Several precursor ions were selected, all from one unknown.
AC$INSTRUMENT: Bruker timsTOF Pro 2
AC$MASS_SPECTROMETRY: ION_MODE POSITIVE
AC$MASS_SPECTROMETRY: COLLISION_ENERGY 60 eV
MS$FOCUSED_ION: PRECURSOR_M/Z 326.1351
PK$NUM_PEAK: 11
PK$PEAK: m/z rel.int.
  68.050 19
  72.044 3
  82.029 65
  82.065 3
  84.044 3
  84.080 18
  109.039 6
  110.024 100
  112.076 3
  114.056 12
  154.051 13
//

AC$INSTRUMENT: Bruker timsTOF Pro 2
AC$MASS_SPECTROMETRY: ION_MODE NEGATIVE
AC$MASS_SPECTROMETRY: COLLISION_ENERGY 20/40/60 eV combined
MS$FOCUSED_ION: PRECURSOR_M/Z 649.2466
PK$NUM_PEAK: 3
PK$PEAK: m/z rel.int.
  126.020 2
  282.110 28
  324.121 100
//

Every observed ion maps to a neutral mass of 325.1278 from 326.1351 as [M+H]+, 325.1269 from 649.2466 as [2M-H]-.
Question: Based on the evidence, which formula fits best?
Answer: C14H19N3O6
Question: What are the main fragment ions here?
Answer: from the [M+H]+ precursor, 154.051 C7H8NO3+, 110.024 C5H4NO2+, 84.080 C5H10N+, 82.029 C4H4NO+, 68.050 C4H6N+
Question: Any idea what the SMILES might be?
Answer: CC(=O)N(CC(=O)O)CC1CN(C(=O)c2cc(C)no2)CCO1
